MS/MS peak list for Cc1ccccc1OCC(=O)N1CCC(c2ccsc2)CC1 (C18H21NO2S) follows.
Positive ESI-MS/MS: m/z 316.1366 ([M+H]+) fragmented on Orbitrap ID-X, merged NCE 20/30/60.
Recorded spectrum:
Peak m/z & Relative intensity & annotation \\
56.0493 & 10 & C3H6N+ \\
57.0570 & 8 & C3H7N+ \\
84.0805 & 7 & C5H10N+ \\
91.0539 & 14 & C7H7+ \\
93.0696 & 6 & C7H9+ \\
121.0646 & 17 & C8H9O+ \\
123.0260 & 10 & C7H7S+ \\
124.0339 & 37 & C7H8S+ \\
149.0596 & 8 & C9H9O2+ \\
150.0497 & 7 & C9H10S+ \\
152.0527 & 12 & C8H10NS+ \\
168.0842 & 28 & C9H14NS+ \\
180.0842 & 14 & C10H14NS+ \\
194.0634 & 7 & C10H12NOS+ \\
209.0870 & 6 & C11H15NOS+ \\
316.1366 & 100 & C18H22NO2S+ \\
